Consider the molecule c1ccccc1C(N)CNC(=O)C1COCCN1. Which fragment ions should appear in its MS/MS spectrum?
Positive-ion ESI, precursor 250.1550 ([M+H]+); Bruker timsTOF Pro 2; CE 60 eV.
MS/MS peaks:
m/z (Th);I;Ion
103.0551;100;C8H7+
86.0607;68;C4H8NO+
77.0394;54;C6H5+
120.0816;31;C8H10N+
91.0549;23;C7H7+
93.0709;14;C7H9+
119.0739;7;C8H9N+
102.0481;4;C8H6+
118.0659;4;C8H8N+
105.0712;4;C8H9+
Ion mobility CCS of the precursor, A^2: 158.9
